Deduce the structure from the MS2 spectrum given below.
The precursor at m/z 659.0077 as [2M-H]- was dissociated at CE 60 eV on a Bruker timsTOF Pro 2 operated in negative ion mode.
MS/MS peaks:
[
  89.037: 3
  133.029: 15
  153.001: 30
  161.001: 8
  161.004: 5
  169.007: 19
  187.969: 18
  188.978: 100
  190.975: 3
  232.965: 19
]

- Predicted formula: C12H11ClN2O5S
- Inferred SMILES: OC(=O)c1cc(S(=O)(=O)Nc2cnoc2C)cc(Cl)c1C
